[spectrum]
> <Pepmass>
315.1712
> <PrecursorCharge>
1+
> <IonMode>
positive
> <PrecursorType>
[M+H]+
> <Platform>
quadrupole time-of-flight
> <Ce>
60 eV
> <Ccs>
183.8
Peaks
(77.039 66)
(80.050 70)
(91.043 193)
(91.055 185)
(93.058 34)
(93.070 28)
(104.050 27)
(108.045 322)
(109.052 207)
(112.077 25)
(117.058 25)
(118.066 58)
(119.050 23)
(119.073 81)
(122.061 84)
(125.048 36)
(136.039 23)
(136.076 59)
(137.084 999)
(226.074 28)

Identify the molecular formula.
C18H22N2O3
Groups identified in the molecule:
amide; benzene ring; pyridine
Structure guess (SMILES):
CCCc1cc(C(=O)Nc2ccc(OC(C)C)cc2)cc(=O)[nH]1
